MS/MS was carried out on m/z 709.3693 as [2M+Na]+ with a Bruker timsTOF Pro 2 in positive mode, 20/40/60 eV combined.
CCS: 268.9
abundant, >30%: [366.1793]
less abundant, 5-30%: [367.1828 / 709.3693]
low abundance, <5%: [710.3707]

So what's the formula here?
C19H25N3O3
MS2 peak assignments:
366.1793 C19H25N3NaO3+
Sum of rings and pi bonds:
9
